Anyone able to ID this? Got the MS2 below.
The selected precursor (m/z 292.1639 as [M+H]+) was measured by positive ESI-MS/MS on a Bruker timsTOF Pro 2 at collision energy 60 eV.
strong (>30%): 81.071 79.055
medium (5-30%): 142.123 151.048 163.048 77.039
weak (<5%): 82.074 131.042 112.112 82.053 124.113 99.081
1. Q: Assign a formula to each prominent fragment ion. 163.048 C6H6F3N2+; 151.048 C5H6F3N2+; 142.123 C8H16NO+; 131.042 C5H5F2N2+; 112.112 C7H14N+; 81.071 C6H9+
2. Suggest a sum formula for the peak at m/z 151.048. C5H6F3N2+
3. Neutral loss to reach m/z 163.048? C7H15NO
4. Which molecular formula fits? C13H20F3N3O
5. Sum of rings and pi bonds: 4
6. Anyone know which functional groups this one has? alcohol, tertiary amine, imidazole, trifluoromethyl
7. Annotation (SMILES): CN(Cc1nccn1CC(F)(F)F)C1CCCCC1O
